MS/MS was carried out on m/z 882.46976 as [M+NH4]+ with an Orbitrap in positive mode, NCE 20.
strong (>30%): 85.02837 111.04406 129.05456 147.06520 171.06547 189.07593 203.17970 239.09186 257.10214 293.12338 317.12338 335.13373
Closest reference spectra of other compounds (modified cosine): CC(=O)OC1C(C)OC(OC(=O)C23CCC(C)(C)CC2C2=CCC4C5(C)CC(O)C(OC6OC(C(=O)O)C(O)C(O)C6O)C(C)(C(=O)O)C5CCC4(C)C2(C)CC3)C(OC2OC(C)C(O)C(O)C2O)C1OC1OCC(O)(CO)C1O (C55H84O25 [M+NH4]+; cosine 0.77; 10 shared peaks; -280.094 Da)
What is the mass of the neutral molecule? 864.4355
Elemental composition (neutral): C41H68O19
Which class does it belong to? Terpene glycosides
Which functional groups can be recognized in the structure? ester; alcohol
Canonical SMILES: C=CC(C)(O)CCC=C(C)CCC=C(C)COC1OC(C)C(OC2OC(C)C(OC3OC(C)C(OC4OC(C)C(OC(C)=O)C(O)C4O)C(O)C3O)C(O)C2O)C(O)C1O
